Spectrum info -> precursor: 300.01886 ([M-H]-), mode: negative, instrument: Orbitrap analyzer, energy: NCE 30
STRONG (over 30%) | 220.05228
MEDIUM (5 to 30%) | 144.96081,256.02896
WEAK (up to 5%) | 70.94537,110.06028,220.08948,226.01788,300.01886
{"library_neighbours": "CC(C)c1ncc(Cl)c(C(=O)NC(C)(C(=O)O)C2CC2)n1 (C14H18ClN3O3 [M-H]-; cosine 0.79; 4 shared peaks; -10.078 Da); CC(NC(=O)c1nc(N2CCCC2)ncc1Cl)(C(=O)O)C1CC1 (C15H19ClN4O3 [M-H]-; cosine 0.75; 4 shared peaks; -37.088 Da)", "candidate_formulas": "C12H10ClF2N3S (+3.1 ppm), C13H13Cl2NO3 (-3.7 ppm), C12H4F5N3O (-4.4 ppm), C11H12Cl2F3NO (+4.4 ppm); 27 CHNOPSFCl formulas within 5 ppm", "formula": "C13H13Cl2NO3", "neutral_losses": "CO2 (carbon dioxide) to 256.02896", "groups": "carboxylic acid, amide, benzene ring, piperidine, aryl chloride", "smiles": "O=C(O)c1cc(Cl)c(Cl)cc1C(=O)N1CCCCC1"}
